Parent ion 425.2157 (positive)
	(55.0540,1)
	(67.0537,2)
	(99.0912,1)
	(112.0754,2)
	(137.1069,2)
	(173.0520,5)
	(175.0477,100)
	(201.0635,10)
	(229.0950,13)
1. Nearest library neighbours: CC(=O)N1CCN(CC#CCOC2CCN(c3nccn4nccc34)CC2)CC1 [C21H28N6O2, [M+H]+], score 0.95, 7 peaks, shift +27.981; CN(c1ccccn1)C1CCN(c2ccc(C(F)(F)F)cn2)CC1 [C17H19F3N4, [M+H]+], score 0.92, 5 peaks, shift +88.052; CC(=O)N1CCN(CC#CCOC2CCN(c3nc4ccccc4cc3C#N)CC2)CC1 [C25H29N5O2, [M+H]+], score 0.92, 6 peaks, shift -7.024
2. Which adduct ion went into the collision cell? [M+H]+
3. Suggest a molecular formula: C21H27F3N4O2
4. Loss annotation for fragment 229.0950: C10H16N2O2
5. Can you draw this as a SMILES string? CC(=O)N1CCN(CC#CCOC2CCN(c3cccc(C(F)(F)F)n3)CC2)CC1
6. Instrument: Orbitrap ID-X
7. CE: 60% (normalized)
